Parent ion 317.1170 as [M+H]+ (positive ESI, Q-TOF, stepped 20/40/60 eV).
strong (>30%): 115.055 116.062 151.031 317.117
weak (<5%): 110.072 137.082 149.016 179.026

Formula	C16H17ClN4O
Smiles	Cc1nnc2n1CCN(C(=O)C1(c3ccc(Cl)cc3)CC1)C2
